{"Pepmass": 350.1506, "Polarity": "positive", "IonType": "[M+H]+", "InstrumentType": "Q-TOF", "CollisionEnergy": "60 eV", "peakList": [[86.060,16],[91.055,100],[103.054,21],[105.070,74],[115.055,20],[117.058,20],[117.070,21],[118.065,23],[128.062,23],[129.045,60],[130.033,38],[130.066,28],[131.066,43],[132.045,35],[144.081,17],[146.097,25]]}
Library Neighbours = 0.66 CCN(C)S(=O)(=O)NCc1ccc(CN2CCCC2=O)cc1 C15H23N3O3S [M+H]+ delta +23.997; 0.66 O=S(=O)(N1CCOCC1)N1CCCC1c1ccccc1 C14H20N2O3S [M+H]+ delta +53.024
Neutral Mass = 349.1426
Formula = C20H19N3O3
Fragments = 129.045 C8H5N2+, 105.070 C8H9+, 91.055 C7H7+
Rdbe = 13
Groups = amide; benzene ring; morpholine; pyrimidine
Name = 3-[2-oxo-2-(2-phenylmorpholin-4-yl)ethyl]-3,4-dihydroquinazolin-4-one
Smiles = c1ccc2ncn(CC(=O)N3CCOC(c4ccccc4)C3)c(=O)c2c1
